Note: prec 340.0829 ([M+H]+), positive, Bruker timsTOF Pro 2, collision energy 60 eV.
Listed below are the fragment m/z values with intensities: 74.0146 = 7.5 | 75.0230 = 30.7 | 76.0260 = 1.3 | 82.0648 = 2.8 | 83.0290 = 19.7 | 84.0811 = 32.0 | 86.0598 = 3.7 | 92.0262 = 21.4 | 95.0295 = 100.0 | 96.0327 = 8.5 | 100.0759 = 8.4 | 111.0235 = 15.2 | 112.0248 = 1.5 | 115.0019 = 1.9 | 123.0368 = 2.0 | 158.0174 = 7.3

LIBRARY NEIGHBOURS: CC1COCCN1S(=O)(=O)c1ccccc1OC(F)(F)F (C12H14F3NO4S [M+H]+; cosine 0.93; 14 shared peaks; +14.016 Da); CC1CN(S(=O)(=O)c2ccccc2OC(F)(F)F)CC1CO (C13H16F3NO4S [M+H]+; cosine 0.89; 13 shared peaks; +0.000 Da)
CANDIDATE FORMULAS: C19H9N5O2 (0.0 ppm), C13H16F3NO4S (+1.2 ppm), C11H18F5NOS2 (+1.8 ppm), C11H18FN3O4S2 (+9.9 ppm); 86 CHNOPSFCl formulas within 10 ppm
FORMULA: C13H16F3NO4S
PRECURSOR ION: C13H17F3NO4S+
SMILES: CCC1CN(S(=O)(=O)c2ccccc2OC(F)(F)F)CCO1
NAME: 2-ethyl-4-[2-(trifluoromethoxy)benzenesulfonyl]morpholine
